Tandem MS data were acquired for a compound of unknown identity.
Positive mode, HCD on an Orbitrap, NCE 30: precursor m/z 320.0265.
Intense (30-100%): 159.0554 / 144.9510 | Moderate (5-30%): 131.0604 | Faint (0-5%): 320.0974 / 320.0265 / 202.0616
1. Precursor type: [M+H]+
2. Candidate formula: C14H10ClN3O2S
3. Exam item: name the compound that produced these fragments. 5-chloro-N-{[3-(furan-3-yl)pyrazin-2-yl]methyl}thiophene-2-carboxamide
4. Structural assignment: O=C(NCc1nccnc1-c1ccoc1)c1ccc(Cl)s1
